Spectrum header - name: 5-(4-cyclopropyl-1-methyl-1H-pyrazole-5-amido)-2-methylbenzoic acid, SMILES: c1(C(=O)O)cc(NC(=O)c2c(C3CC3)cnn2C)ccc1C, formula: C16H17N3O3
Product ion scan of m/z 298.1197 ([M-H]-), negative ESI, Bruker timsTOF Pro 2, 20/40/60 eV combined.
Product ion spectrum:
[94.0667,7%] = C6H8N-
[106.0661,4%] = C7H8N-
[121.0768,8%] = C7H9N2-
[164.0828,9%] = C8H10N3O-
[254.1297,100%] = C15H16N3O-
[298.1207,24%] = C16H16N3O3-
CCS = 179.5
